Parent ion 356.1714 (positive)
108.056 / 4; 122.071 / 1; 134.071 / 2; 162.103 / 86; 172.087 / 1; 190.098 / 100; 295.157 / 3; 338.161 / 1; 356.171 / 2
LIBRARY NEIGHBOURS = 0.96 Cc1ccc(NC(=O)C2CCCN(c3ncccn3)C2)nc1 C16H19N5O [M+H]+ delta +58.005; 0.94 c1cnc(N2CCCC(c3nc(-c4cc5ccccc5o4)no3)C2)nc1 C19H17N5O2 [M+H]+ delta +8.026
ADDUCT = [M+H]+
FORMULA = C18H21N5O3
SMILES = COC(=O)Nc1ccc(NC(=O)C2CCCN(c3cnccn3)C2)cc1
INSTRUMENT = Orbitrap ID-X
COLLISION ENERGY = 30% (normalized)
